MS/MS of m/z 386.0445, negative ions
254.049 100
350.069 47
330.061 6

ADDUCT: [M+Cl]-
FORMULA: C14H16F3NO4S
NEUTRAL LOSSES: ClH (hydrogen chloride) to 350.069
SMILES: COC(CNS(=O)(=O)CCC(F)(F)F)c1cc2ccccc2o1
INSTRUMENT: Orbitrap ID-X
COLLISION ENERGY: NCE 20
